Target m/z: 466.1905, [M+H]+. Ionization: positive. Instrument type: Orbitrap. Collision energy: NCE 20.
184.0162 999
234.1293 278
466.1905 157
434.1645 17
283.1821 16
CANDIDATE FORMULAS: C23H29ClFN3O4 (+0.3 ppm), C15H27N7O10 (+2.8 ppm), C20H36Cl2F3NOS (-3.1 ppm); 107 CHNOPSFCl formulas within 5 ppm
FORMULA: C23H29ClFN3O4
PRECURSOR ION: C23H30ClFN3O4+
SMILES: COc1cc(N)c(Cl)cc1C(=O)NC1CCN(CCCOc2ccc(F)cc2)CC1OC
NAME: cisapride
